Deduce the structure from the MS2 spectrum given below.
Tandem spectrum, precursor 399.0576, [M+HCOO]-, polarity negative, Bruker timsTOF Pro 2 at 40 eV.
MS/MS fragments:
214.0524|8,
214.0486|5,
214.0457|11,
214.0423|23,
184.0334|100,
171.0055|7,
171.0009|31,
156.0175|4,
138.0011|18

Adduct [M+HCOO]- -> M = 399.0576 - 44.9982 = 354.0594 Da
148 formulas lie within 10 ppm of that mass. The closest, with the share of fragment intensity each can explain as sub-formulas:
C17H8F6N2 +0.6 ppm, 100%
C15H5F3N8 +1.3 ppm, 100%
C16H16ClFN2O2S -3.1 ppm, 100%
Explained-intensity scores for C16H16ClFN2O2S and C17H8F6N2 are indistinguishable; the molecular formula is C16H16ClFN2O2S (-3.1 ppm, RDBE 9).
How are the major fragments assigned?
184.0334 C9H8ClFN-, loss of C8H9NO4S
138.0011 C6H4NOS-, loss of C11H13ClFNO3
Fragment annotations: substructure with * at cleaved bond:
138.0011 *C(=O)NCc1ccsc1
The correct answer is 2-(3-chloro-4-fluorophenyl)-N-[(thiophen-3-yl)methyl]morpholine-4-carboxamide, C16H16ClFN2O2S, SMILES O=C(NCc1ccsc1)N1CCOC(c2ccc(F)c(Cl)c2)C1.
